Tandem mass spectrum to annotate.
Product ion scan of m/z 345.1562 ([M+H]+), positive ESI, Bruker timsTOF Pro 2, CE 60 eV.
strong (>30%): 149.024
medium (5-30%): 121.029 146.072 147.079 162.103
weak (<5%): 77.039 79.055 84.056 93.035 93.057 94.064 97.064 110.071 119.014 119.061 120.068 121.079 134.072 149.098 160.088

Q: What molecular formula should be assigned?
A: C17H20N4O4
Q: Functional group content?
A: amide, alcohol, benzene ring
Q: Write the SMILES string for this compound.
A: Cn1cnnc1C1CC(O)C(CNC(=O)c2cccc3c2OCO3)C1
